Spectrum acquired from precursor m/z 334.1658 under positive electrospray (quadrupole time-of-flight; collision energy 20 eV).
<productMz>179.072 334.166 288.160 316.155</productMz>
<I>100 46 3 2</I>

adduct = [M+H]+
neutral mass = 333.1576
candidate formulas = C19H27NS2 (+0.1 ppm), C11H21ClFN9 (-2.2 ppm), C18H23NO5 (+2.7 ppm), C17H24N3O2P (-6.3 ppm), C15H27NO5S (-7.4 ppm); 33 CHNOPSFCl formulas within 10 ppm
formula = C18H23NO5
groups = carboxylic acid, amide, methoxy, benzene ring, pyrrolidine
smiles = COc1cc(C)c(C(=O)N2CC3CCCC3(C(=O)O)C2)cc1OC
